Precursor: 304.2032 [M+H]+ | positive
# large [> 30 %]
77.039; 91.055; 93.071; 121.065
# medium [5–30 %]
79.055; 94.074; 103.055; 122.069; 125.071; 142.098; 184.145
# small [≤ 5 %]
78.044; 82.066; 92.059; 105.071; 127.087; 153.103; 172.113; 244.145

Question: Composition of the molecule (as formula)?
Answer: C17H25N3O2
Question: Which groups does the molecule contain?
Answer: alcohol, tertiary amine, urea, benzene ring, piperidine
Question: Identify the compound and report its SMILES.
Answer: C1C2NC(=O)N(C(C)C)C2CCN1Cc1ccc(CO)cc1
Question: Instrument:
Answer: Bruker timsTOF Pro 2
Question: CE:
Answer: 40 eV
Question: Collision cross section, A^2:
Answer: 176.4
